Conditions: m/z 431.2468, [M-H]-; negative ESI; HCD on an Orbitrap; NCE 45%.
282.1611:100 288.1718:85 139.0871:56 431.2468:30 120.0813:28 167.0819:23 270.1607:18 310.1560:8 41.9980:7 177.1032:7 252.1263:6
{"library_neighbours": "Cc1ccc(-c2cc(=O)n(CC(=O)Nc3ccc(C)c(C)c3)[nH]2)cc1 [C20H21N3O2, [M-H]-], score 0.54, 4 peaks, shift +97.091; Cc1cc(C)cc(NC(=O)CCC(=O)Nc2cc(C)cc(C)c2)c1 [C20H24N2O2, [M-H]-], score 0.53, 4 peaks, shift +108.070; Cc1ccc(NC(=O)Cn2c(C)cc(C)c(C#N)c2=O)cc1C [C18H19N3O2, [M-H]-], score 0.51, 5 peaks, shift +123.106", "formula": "C26H32N4O2", "smiles": "Cc1cc(C)cc(NC(=O)CN2CCC(C(=O)NCCc3c[nH]c4ccccc34)CC2)c1"}
